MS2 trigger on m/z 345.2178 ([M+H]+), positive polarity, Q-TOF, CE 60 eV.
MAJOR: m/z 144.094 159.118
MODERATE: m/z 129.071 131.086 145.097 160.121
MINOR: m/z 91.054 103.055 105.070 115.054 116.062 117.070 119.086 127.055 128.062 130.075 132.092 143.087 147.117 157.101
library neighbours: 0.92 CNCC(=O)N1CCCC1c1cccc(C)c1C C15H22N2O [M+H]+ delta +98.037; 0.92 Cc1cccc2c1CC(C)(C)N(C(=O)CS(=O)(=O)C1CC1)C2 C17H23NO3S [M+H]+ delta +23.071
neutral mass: 344.2100
formula: C20H28N2O3
smiles: CC(C)(C)c1ccc(C2(C(=O)N3CCOC(C(N)=O)C3)CCC2)cc1
name: 4-[1-(4-tert-butylphenyl)cyclobutanecarbonyl]morpholine-2-carboxamide
